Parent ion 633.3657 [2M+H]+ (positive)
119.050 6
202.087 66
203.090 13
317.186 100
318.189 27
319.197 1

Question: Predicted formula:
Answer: C18H24N2O3
Question: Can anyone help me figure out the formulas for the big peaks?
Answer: 317.186 C18H25N2O3+, 202.087 C12H12NO2+, 119.050 C8H7O+
Question: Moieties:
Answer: amide, lactam, benzene ring
Question: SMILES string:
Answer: CC1CN(C(=O)c2cccc(CN3CCCC3=O)c2)CCCO1
Question: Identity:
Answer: 1-{[3-(2-methyl-1,4-oxazepane-4-carbonyl)phenyl]methyl}pyrrolidin-2-one
Question: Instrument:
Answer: Bruker timsTOF Pro 2
Question: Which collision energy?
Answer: 20/40/60 eV combined
Question: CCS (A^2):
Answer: 241.1
